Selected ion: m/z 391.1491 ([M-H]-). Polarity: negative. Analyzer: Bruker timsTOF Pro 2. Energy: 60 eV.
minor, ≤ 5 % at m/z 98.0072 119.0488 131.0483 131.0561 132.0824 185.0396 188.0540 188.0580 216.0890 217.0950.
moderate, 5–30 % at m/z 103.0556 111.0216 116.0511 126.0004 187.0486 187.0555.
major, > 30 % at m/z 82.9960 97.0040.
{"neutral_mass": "392.1558", "formula": "C23H24N2O2S", "precursor_ion": "C23H23N2O2S-", "fragments": "126.0004 C5H4NOS-; 116.0511 C8H6N-; 103.0556 C8H7-; 82.9960 C4H3S-", "groups": "amide, benzene ring, thiophene", "smiles": "Cc1cccc(C(C)NC(=O)C(Cc2ccccc2)NC(=O)c2cccs2)c1"}
